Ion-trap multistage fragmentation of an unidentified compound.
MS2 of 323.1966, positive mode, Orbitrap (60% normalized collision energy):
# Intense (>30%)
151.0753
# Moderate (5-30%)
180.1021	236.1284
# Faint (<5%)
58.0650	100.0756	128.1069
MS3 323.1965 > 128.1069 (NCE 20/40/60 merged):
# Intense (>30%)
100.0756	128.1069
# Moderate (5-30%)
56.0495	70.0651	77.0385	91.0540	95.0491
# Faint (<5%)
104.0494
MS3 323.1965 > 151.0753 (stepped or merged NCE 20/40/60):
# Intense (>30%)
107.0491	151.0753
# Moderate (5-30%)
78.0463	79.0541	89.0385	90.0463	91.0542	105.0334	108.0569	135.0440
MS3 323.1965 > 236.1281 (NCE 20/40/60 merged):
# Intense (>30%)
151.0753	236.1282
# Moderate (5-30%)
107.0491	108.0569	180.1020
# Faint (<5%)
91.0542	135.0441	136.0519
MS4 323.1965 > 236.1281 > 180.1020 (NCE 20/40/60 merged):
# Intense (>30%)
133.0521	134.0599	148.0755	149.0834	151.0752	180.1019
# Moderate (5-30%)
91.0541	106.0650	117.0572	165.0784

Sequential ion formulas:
C17H27N2O4+ -(C10H13NO3)-> C7H14NO+
C17H27N2O4+ -(C8H16N2O2)-> C9H11O2+
C17H27N2O4+ -(C4H9NO)-> C13H18NO3+ -(C3H4O)-> C10H14NO2+
1. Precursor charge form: [M+H]+
2. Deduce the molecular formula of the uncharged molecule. C17H26N2O4
3. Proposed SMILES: COc1ccc(CC(=O)NCCCN2CCOCC2)cc1OC
4. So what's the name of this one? 2-(3,4-dimethoxyphenyl)-N-[3-(4-morpholinyl)propyl]acetamide
